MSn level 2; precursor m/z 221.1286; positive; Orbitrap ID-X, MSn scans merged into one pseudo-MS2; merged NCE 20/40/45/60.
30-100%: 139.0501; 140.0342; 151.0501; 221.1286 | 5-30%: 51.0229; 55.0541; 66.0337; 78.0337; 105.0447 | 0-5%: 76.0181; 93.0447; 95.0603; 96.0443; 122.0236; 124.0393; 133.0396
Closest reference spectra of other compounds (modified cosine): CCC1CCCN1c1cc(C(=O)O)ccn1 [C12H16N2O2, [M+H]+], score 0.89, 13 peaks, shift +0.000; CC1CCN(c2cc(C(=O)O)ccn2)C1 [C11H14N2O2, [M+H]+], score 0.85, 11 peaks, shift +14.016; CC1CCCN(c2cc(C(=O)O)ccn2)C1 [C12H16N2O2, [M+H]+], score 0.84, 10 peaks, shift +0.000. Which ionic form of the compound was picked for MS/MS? [M+H]+. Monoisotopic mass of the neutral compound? 220.1212. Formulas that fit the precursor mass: C12H16N2O2 (+0.7 ppm), C9H17FN2O3 (-4.5 ppm), C7H17ClN6 (+4.5 ppm). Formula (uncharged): C12H16N2O2. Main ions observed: 151.0501 C7H7N2O2+, 139.0501 C6H7N2O2+, 105.0447 C6H5N2+, 55.0541 C4H7+, 51.0229 C4H3+. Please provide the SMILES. CC1CCCCN1c1cc(C(=O)O)ccn1.
